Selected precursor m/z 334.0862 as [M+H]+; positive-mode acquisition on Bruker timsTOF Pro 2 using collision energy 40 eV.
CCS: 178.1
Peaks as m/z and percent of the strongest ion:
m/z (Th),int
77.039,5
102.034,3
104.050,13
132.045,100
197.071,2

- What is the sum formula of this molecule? C15H15N3O4S
- Resolved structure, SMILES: CN(C)S(=O)(=O)c1ccc(=O)n(Cc2nc3ccccc3o2)c1
